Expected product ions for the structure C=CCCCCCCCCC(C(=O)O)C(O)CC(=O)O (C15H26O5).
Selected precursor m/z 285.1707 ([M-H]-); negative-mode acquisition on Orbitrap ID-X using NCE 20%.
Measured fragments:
over 30%: [223.170]
5 to 30%: [43.019 87.009 181.160 197.154 285.170]
